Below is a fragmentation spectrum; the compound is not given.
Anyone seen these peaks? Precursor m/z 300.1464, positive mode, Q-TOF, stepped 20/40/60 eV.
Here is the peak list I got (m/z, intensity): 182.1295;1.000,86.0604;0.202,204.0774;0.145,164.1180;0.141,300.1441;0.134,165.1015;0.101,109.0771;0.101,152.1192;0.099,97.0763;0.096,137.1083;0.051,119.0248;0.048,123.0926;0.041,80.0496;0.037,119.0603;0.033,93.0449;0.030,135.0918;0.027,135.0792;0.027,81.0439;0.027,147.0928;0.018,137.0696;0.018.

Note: [M+H]+ assumed; M = 300.1464 - 1.0073 = 299.1391 Da.
Accurate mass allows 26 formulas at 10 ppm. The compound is C15H17N5O2 (+3.0 ppm, 10 rings plus double bonds).
My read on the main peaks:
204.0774 C10H10N3O2+, loss of C5H8N2
182.1295 C9H16N3O+, loss of C6H2N2O
165.1015 C9H13N2O+, loss of C6H5N3O
164.1180 C9H14N3+, loss of C6H4N2O2
152.1192 C8H14N3+, loss of C7H4N2O2
137.1083 C8H13N2+, loss of C7H5N3O2
109.0771 C6H9N2+, loss of C9H9N3O2
97.0763 C5H9N2+, loss of C10H9N3O2
86.0604 C4H8NO+, loss of C11H10N4O
Proposed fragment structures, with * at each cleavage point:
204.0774 *C1OCCC1NC(=O)c1cc(C#N)c[nH]1
182.1295 *NC1CCOC1c1cnn(CC)c1
165.1015 *C1CCOC1c1cnn(CC)c1
109.0771 *C(*)c1cnn(CC)c1
The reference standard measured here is 4-cyano-N-[(2R,3S)-2-(1-ethyl-1H-pyrazol-4-yl)oxolan-3-yl]-1H-pyrrole-2-carboxamide, C15H17N5O2, CCn1cc(C2OCCC2NC(=O)c2cc(C#N)c[nH]2)cn1.
